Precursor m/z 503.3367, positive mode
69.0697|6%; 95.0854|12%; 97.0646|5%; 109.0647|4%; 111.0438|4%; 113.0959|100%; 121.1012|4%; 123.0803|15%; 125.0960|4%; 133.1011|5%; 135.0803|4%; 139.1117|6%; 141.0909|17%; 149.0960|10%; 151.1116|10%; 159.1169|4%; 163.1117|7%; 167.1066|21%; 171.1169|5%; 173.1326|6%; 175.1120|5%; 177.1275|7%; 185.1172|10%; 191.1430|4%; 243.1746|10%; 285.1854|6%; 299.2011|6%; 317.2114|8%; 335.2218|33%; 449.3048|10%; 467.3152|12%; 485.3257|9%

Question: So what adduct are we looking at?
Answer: [M+H-H2O]+
Question: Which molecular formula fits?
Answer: C30H48O7
Question: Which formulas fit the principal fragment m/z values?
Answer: 467.3152 C30H43O4+, 449.3048 C30H41O3+, 335.2218 C20H31O4+, 167.1066 C10H15O2+, 141.0909 C8H13O2+, 123.0803 C8H11O+, 113.0959 C7H13O+, 95.0854 C7H11+
Question: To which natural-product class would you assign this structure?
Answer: Terpenoids > Triterpenoids
Question: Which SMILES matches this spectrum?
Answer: CC(C)(O)CCC(=O)C(C)(O)C1C(O)CC2(C)C3CC=C4C(CC(O)C(O)C4(C)C)C3(C)C(=O)CC12C
Question: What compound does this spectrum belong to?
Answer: Cucurbitacin IIb
Question: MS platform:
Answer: Orbitrap ID-X
Question: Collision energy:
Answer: NCE 30
